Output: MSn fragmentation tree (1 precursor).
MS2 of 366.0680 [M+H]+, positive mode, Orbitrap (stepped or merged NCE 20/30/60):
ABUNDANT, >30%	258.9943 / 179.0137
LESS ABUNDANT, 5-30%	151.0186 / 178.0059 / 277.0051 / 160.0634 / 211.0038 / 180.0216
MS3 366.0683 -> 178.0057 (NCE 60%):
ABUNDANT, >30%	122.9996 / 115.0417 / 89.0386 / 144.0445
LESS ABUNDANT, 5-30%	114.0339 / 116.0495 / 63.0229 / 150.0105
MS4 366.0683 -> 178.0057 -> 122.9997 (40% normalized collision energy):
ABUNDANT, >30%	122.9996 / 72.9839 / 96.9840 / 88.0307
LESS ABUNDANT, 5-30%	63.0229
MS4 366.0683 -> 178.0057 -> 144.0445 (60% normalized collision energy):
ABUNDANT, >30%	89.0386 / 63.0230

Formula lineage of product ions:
C16H17ClN3O3S+ -(C7H12N2O2S)-> C9H5ClNO+ -(C2HNO)-> C7H4Cl+
Assigned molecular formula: C16H16ClN3O3S. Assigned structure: Cc1ccccc1N1C(=O)c2cc(S(N)(=O)=O)c(Cl)cc2NC1C. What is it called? BIDD:GT0410.
